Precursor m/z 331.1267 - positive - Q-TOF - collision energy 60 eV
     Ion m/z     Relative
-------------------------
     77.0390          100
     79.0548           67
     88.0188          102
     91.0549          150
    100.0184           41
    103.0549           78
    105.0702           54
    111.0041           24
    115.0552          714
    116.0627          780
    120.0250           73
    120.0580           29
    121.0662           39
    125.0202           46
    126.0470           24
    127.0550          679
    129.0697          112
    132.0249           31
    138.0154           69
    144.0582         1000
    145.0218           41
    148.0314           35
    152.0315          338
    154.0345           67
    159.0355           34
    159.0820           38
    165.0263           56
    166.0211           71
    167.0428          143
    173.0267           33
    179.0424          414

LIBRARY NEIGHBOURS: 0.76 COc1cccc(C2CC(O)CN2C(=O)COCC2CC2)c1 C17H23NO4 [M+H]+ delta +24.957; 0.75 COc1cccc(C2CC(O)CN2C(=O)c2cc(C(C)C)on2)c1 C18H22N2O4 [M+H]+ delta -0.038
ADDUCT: [M+H]+
NEUTRAL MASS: 330.1180
FORMULA: C18H16F2N2O2
FRAGMENTS: 179.0424 C9H5F2N2+; 167.0428 C8H5F2N2+; 152.0315 C8H4F2N+
DIAGNOSTIC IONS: 77.0390 = phenyl
SMILES: COc1cccc(C2CC(O)CN2c2c(F)cc(C#N)cc2F)c1
